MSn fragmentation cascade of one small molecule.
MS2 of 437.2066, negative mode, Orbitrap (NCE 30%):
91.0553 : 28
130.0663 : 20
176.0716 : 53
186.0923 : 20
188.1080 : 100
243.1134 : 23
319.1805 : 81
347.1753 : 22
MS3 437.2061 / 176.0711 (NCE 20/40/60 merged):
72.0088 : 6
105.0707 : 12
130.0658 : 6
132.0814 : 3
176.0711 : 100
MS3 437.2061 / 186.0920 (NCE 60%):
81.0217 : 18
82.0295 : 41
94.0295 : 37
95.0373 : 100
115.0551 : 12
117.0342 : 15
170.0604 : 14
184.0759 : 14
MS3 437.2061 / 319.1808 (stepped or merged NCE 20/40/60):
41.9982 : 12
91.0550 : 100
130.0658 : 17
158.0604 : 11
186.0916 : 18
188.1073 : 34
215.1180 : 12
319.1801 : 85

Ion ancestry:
C25H29N2O5-, minus C15H19NO3 gives C10H10NO2-
C25H29N2O5-, minus C13H17NO4 gives C12H12NO-
C25H29N2O5-, minus C4H6O4 gives C21H23N2O-
Precursor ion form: [M-H]-
Which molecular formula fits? C25H30N2O5
Compound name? quinapril
Structure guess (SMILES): CCOC(=O)C(CCc1ccccc1)NC(C)C(=O)N1Cc2ccccc2CC1C(=O)O
